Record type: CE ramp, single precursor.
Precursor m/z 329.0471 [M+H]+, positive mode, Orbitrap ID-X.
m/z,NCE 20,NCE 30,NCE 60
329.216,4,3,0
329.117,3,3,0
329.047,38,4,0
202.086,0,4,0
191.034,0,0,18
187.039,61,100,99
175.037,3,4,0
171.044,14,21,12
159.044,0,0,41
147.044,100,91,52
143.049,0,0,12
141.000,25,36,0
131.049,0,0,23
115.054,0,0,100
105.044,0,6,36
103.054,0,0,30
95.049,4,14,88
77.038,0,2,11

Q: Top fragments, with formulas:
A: 187.039 C11H7O3+; 171.044 C11H7O2+; 159.044 C10H7O2+; 147.044 C9H7O2+; 143.049 C10H7O+; 141.000 C6H5O2S+; 131.049 C9H7O+; 103.054 C8H7+
Q: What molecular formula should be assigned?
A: C17H12O5S
Q: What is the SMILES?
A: O=C(CS(=O)(=O)c1ccccc1)c1cc2ccccc2oc1=O
